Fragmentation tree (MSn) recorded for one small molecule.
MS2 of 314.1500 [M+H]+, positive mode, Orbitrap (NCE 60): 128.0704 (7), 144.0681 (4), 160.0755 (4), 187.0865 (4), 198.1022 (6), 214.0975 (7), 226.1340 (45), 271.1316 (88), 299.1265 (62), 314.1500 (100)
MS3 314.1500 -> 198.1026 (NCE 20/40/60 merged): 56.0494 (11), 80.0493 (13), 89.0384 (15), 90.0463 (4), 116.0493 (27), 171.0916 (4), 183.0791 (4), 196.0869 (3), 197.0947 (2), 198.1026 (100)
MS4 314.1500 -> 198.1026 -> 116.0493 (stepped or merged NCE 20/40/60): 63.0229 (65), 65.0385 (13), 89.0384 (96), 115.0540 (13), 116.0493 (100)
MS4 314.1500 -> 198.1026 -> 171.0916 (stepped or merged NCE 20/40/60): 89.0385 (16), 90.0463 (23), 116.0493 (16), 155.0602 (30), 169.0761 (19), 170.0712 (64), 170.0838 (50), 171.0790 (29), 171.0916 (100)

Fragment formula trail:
C17H20N3O3+ -(C5H8O3)-> C12H12N3+ -(CHN)-> C11H11N2+
1. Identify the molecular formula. C17H19N3O3
2. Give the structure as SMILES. C1CCC(C(=O)O)CN1c1cc(-c2ccc(OC)cc2)ncn1
